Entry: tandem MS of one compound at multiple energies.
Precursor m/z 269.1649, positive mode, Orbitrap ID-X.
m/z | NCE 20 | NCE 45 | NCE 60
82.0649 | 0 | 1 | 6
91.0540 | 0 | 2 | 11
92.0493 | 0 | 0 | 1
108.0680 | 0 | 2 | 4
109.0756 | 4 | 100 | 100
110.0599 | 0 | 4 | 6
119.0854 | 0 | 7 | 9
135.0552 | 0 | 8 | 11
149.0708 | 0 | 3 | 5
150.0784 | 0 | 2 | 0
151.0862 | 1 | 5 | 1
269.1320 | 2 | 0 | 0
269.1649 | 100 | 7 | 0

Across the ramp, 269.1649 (C17H21N2O+) is the base peak at the low end and 109.0756 (C6H9N2+) at the high end.
{"adduct": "[M+H]+", "fragments": "135.0552 C7H7N2O+; 109.0756 C6H9N2+", "formula": "C17H20N2O", "smiles": "Cc1ccncc1NC(=O)CC(C)(C)c1ccccc1"}
